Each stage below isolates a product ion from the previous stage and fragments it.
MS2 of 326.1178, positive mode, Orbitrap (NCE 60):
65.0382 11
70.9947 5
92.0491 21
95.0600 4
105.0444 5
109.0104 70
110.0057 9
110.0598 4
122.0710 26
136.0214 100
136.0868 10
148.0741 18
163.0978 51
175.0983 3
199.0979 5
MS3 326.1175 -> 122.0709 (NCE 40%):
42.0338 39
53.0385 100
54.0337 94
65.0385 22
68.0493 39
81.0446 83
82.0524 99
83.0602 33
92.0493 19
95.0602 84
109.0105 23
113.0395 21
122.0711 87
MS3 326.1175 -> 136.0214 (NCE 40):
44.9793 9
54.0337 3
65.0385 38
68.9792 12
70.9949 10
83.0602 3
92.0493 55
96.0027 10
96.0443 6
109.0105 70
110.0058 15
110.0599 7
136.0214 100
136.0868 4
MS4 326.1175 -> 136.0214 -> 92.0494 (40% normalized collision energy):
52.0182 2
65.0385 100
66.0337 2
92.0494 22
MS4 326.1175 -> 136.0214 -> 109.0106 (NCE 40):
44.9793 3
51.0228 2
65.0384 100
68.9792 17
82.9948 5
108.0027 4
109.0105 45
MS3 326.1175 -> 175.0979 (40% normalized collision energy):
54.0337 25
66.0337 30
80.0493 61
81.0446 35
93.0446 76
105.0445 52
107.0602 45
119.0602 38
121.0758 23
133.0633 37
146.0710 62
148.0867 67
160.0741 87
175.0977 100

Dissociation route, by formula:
C15H16N7S+ -(C6H5N3S)-> C9H11N4+
Question: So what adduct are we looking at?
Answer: [M+H]+
Question: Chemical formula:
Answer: C15H15N7S
Question: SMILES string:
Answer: c1c(C)nc2cc(C)nn2c1NCc1cn(-c2cccs2)nn1
